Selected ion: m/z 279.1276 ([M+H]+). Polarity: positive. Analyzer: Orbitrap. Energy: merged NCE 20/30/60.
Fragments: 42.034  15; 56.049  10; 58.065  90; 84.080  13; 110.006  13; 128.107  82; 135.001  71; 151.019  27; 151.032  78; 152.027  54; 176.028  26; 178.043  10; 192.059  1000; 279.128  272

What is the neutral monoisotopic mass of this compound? 278.1201. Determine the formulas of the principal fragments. 192.059 C9H10N3S+, 152.027 C6H6N3S+, 135.001 C6H3N2S+, 128.107 C7H14NO+, 58.065 C3H8N+. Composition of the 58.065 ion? C3H8N+. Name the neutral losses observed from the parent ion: C4H9NO (morpholine) to 192.059. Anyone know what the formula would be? C13H18N4OS. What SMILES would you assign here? O1CCN(CC(C)Nc2ncnc3sccc23)CC1.
